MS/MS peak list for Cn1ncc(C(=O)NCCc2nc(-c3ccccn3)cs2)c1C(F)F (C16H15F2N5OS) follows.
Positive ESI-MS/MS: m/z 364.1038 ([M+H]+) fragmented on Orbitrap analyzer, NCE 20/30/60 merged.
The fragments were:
# m/z;intensidade
135.0136;0.027
136.0214;0.384
159.0363;0.148
189.0480;1.000
324.0915;0.033
364.1038;0.197
